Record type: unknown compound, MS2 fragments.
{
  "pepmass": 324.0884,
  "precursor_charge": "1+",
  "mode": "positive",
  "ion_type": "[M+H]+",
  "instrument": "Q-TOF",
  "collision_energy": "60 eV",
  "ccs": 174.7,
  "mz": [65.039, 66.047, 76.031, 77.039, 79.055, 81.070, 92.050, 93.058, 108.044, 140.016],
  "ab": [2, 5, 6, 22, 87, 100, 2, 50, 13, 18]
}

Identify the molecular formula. C13H16F3NO3S
Which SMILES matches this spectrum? O=S(=O)(c1ccc(NC2CCC(O)CC2)cc1)C(F)(F)F
